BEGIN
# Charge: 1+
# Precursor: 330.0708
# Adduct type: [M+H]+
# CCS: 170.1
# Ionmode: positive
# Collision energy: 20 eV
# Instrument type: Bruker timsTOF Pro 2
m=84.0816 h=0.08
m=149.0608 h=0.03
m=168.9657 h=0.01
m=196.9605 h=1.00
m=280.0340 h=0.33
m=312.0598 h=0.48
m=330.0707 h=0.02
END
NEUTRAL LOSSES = H2O (water) to 312.0598
FORMULA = C14H20BrNO3
SMILES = c1cc(C(=O)NCC(C)(O)CCOC)cc(C)c1Br
